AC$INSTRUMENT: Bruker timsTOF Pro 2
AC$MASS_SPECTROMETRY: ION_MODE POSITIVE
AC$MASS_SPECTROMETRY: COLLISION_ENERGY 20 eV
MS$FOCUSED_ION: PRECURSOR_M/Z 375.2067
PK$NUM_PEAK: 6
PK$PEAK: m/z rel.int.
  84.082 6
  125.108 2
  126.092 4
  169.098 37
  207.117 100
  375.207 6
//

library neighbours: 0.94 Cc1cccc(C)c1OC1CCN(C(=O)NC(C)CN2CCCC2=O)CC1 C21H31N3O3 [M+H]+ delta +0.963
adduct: [M+H]+
neutral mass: 374.1988
candidate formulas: C16H30N4O4S (+1.7 ppm), C17H26N8S (-1.8 ppm), C12H30N4O9 (-5.0 ppm); 60 CHNOPSFCl formulas within 10 ppm
formula: C16H30N4O4S
diagnostic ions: 84.082 = tetrahydropyridinium (piperidine type)
rdbe: 4
groups: lactam; sulfonamide; urea; piperidine
smiles: CCN(C1CCN(C(=O)NC(C)CN2CCCC2=O)CC1)S(C)(=O)=O
